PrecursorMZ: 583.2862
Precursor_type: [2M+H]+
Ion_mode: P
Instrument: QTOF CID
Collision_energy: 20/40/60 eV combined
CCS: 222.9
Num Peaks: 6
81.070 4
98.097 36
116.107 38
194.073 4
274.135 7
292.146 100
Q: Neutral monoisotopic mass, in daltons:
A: 291.1383
Q: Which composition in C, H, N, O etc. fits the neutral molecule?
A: C15H18FN3O2
Q: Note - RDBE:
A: 8
Q: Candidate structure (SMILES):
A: N#Cc1ccc(F)c(CNC(=O)NC2CCCCC2O)c1
Q: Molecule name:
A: 1-[(5-cyano-2-fluorophenyl)methyl]-3-(2-hydroxycyclohexyl)urea
